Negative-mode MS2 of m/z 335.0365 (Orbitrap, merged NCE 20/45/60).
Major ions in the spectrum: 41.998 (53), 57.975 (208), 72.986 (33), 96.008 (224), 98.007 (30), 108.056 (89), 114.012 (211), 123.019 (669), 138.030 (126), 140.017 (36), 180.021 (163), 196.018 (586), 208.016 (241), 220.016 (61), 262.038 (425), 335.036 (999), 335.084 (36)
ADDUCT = [M-H]-
NEUTRAL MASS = 336.0448
PRECURSOR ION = C14H12ClN4O2S-
FRAGMENTS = 123.019 C5H3N2O2-; 114.012 C3H4N3S-; 96.008 C4H2NO2-; 41.998 CNO-
DIAGNOSTIC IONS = 41.998 = cyanate
FORMULA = C14H13ClN4O2S
RDBE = 10
GROUPS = amide; lactam; benzene ring; aryl chloride
SMILES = Cc1nnc(NC(=O)C2CC(=O)N(c3ccc(Cl)cc3)C2)s1
